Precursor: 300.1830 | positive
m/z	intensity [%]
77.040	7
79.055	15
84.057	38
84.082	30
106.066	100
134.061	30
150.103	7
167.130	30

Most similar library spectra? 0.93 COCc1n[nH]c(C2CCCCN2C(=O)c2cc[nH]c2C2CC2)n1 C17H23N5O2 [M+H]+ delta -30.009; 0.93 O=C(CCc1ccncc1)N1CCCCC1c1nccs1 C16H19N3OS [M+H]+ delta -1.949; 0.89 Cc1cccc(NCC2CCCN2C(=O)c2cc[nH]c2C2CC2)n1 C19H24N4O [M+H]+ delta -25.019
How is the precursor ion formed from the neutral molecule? [M+H]+
Provide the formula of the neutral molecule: C16H21N5O
Fragment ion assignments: 167.130 C8H15N4+, 134.061 C8H8NO+, 106.066 C7H8N+, 84.082 C5H10N+, 84.057 C3H6N3+
Molecular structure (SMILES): C1(c2n[nH]c(C)n2)CCCCN1C(=O)c1cc[nH]c1C1CC1
Instrument: Bruker timsTOF Pro 2
Which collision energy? 40 eV
CCS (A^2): 169.2
